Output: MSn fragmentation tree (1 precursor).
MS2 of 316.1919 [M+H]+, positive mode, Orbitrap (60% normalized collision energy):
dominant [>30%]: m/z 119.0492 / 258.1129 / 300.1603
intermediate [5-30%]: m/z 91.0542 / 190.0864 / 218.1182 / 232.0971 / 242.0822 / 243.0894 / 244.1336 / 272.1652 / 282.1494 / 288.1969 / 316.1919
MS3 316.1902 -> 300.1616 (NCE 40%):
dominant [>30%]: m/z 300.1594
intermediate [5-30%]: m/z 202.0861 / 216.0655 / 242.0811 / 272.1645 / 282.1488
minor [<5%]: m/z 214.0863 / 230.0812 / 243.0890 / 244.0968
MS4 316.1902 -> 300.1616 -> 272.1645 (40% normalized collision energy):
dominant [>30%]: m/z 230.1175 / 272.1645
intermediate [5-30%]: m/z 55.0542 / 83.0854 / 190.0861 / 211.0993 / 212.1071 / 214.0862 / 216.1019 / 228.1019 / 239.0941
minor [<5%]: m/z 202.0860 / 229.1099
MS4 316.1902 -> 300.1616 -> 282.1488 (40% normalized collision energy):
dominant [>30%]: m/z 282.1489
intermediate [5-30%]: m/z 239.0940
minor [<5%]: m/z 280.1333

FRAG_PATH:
C19H26NO3+ -(CH4)-> C18H22NO3+ -(CO)-> C17H22NO2+
C19H26NO3+ -(CH4)-> C18H22NO3+ -(H2O)-> C18H20NO2+
1. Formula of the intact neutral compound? C19H25NO3
2. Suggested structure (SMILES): COc1cc2c(cc1OC)C1=CC(=O)C(CC(C)C)CN1CC2
